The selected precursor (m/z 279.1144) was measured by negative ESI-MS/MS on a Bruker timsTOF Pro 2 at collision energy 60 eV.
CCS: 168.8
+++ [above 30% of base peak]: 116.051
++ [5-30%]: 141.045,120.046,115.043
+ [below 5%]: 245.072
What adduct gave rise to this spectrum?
[M-H]-
What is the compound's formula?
C17H16N2O2
Degree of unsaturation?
11
Assigned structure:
COc1cccc(CNC(=O)c2c[nH]c3ccccc23)c1
